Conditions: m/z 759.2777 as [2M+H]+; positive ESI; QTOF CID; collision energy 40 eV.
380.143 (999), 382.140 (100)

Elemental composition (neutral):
C21H21N3O2S
Peak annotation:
380.143 C21H22N3O2S+
